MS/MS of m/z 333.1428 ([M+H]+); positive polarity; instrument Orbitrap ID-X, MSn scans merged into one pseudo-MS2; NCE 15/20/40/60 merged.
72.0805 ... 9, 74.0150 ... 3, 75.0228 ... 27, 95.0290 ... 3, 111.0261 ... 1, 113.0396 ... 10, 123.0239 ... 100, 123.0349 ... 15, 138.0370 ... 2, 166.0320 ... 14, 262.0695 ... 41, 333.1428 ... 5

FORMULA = C18H21FN2OS
NEUTRAL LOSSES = C4H9N (pyrrolidine) to 262.0695
GROUPS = amide, tertiary amine, benzene ring, pyrrolidine, thiophene, aryl fluoride
SMILES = Cc1sc(NC(=O)c2ccccc2F)c(CN2CCCC2)c1C
